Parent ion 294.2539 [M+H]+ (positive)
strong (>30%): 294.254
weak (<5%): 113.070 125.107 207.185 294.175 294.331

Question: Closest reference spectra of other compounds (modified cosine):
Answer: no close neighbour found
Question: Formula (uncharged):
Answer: C17H31N3O
Question: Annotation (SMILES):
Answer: C1CCC(N=C(NC2CCCCC2)N2CCOCC2)CC1
Question: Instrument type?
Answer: Orbitrap ID-X
Question: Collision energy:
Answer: NCE 20
